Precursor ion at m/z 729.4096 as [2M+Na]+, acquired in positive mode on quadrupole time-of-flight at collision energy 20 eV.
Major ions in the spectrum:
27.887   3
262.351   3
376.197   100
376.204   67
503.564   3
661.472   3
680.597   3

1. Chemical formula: C21H27N3O2
